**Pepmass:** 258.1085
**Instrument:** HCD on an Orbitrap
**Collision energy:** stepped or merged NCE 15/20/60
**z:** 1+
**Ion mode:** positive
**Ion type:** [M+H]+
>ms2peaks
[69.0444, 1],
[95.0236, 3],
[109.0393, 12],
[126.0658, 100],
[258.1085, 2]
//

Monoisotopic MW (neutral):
257.1012
Deduce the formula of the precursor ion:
C10H16N3O5+
Base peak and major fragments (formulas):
126.0658 C5H8N3O+, 109.0393 C5H5N2O+, 95.0236 C4H3N2O+
Give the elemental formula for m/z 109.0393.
C5H5N2O+
Which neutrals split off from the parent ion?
C5H8O4 (an anhydropentose) to 126.0658
Elemental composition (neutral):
C10H15N3O5
DBE:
5
Likely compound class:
Pyrimidine nucleosides
NPClassifier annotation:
Carbohydrates / Nucleosides
Q: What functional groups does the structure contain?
alcohol; pyrimidine
Elucidated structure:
Cn1c(=N)ccn(C2OC(CO)C(O)C2O)c1=O
What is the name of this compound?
3-Methylcytidine
